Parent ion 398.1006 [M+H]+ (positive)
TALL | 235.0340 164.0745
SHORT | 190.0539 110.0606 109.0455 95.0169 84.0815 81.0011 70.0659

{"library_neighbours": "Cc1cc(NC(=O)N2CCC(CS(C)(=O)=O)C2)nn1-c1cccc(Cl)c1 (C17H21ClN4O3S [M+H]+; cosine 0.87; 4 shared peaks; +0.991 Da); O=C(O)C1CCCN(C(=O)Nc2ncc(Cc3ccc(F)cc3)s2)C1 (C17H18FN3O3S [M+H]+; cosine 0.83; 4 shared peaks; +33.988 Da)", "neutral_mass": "397.0930", "formula": "C17H20FN3O3S2", "smiles": "CS(=O)(=O)CC1CCCN1C(=O)Nc1ncc(Cc2ccc(F)cc2)s1", "name": "(2R)-N-{5-[(4-fluorophenyl)methyl]-1,3-thiazol-2-yl}-2-(methanesulfonylmethyl)pyrrolidine-1-carboxamide", "instrument": "Bruker timsTOF Pro 2", "collision_energy": "40 eV", "ccs": "191.7"}
